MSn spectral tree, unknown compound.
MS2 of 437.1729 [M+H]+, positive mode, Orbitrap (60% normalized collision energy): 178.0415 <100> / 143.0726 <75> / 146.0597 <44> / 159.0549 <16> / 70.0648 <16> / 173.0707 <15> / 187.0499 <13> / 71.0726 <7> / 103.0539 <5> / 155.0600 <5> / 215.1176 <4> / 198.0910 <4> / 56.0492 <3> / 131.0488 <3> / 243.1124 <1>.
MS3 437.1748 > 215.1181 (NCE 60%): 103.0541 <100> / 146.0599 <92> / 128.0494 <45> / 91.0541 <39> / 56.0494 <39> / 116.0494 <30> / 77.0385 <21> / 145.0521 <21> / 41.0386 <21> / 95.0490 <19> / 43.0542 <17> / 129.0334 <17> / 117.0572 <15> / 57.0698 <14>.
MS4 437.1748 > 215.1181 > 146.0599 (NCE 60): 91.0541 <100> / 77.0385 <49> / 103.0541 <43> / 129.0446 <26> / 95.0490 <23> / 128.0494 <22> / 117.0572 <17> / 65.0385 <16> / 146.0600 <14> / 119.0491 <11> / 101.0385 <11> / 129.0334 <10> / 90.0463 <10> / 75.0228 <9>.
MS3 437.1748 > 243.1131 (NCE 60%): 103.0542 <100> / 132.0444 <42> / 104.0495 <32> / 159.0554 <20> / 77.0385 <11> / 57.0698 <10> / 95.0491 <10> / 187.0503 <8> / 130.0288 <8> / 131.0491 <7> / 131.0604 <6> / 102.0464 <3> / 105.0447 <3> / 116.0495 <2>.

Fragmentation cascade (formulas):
C24H26ClN4O2+ -(C11H11ClN2O)-> C13H15N2O+
C24H26ClN4O2+ -(C10H11ClN2)-> C14H15N2O2+
Question: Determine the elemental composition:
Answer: C24H25ClN4O2
Question: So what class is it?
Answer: Diazanaphthalenes / Benzodiazines
Question: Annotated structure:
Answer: CC(C)Cn1nc(CC(=O)NCCc2c[nH]c3ccc(Cl)cc23)c2ccccc2c1=O
